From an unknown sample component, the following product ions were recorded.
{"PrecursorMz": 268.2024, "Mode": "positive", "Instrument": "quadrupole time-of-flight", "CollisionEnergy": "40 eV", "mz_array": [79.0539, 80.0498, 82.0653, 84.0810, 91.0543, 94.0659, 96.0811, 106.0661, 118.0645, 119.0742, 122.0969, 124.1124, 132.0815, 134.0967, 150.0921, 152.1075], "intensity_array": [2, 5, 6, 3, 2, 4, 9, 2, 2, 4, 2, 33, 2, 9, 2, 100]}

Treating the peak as [M+H]+ leaves a neutral of 268.2024 - 1.0073 = 267.1951 Da.
The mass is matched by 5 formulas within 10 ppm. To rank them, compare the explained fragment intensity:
C14H25N3O2 +1.7 ppm, 98%
C7H22FN9O +7.4 ppm, 66%
C7H25N9S -0.9 ppm, 2%
C11H26FN3O3 -2.6 ppm, 2%
C9H26ClN7 +4.9 ppm, 1%
Discriminating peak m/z 124.1124: C14H25N3O2 explains as C8H14N+; C7H22FN9O has no candidate.
The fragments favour C14H25N3O2 (+1.7 ppm; RDBE 4).
Top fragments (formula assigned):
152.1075 C9H14NO+, loss of C5H12N2O
134.0967 C9H12N+, loss of C5H14N2O2
124.1124 C8H14N+, loss of C6H12N2O2
119.0742 C8H9N+, loss of C6H17N2O2
96.0811 C6H10N+, loss of C8H16N2O2
94.0659 C6H8N+, loss of C8H18N2O2
84.0810 C5H10N+, loss of C9H16N2O2; tetrahydropyridinium (piperidine type)
82.0653 C5H8N+, loss of C9H18N2O2
80.0498 C5H6N+, loss of C9H20N2O2
Cleavage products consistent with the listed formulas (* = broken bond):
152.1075 *C(=O)C1CCN(C2CC2)CC1
124.1124 *C1CCN(C2CC2)CC1
Correct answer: CC(C)C(NC(=O)C1CCN(C2CC2)CC1)C(N)=O with formula C14H25N3O2
